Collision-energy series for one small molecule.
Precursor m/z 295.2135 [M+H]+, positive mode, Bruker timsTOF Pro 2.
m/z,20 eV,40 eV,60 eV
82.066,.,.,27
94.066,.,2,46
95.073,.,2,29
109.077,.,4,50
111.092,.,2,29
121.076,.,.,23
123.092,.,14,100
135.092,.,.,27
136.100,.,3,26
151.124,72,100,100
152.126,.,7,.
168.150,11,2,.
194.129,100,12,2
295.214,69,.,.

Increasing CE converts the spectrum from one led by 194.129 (C10H16N3O+) to one led by 123.092 (C7H11N2+).
{"fragments": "194.129 C10H16N3O+; 168.150 C9H18N3+; 151.124 C9H15N2+; 136.100 C8H12N2+; 135.092 C8H11N2+; 123.092 C7H11N2+; 121.076 C7H9N2+; 111.092 C6H11N2+", "formula": "C15H26N4O2", "smiles": "N(C(=O)NC1CCCOC1)C(C)Cc1c(C)nn(C)c1C", "name": "1-(oxan-3-yl)-3-[1-(1,3,5-trimethyl-1H-pyrazol-4-yl)propan-2-yl]urea"}
